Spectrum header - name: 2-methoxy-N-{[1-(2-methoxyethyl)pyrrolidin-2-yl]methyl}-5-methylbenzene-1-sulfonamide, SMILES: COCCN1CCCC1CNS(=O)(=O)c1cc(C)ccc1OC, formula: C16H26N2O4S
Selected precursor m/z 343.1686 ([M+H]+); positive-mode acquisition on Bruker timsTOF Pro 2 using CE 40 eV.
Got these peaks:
81.0574[2]
82.0654[11]
84.0810[33]
88.0759[13]
91.0545[5]
93.0699[3]
96.0809[4]
98.0964[3]
110.0969[31]
114.0915[11]
125.1079[6]
128.1072[15]
137.0600[3]
142.1231[100]
185.0270[5]
311.1439[4]
